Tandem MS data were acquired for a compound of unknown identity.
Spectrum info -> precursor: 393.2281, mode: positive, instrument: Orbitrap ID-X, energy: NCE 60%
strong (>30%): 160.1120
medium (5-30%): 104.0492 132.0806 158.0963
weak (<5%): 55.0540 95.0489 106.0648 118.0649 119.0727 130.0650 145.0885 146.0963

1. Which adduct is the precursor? [M+H]+
2. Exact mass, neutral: 392.2212
3. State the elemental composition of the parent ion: C23H29N4O2+
4. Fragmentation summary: 160.1120 C11H14N+; 158.0963 C11H12N+; 132.0806 C9H10N+
5. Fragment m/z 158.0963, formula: C11H12N+
6. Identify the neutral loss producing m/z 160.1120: C12H15N3O2
7. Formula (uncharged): C23H28N4O2
8. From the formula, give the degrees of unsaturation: 12
9. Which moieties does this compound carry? carboxylic acid; tertiary amine; aniline nitrogen; benzene ring; piperidine; imidazole
10. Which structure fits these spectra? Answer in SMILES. c1cccc(N2CCCC(N(C)Cc3nc4cc(C(=O)O)ccc4n3CC)C2)c1
